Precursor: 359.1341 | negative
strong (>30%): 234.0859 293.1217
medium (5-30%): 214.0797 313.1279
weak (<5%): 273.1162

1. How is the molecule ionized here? [M+HCOO]-
2. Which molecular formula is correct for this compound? C14H17F3N4O
3. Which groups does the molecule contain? amide, pyrazole, trifluoromethyl
4. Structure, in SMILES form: Cc1nn(CC(F)(F)F)c(C)c1CC(=O)NCc1ccc[nH]1
5. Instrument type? Bruker timsTOF Pro 2
6. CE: 20 eV
7. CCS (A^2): 176.1
